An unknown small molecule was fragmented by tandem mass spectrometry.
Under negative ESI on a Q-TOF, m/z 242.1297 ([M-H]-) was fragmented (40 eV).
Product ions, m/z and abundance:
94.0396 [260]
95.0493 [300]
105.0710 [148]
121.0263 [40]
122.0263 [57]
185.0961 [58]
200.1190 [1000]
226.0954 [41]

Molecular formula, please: C14H17N3O. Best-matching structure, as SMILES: c1(C)ccccc1CCc1cc(NC(C)=O)[nH]n1.
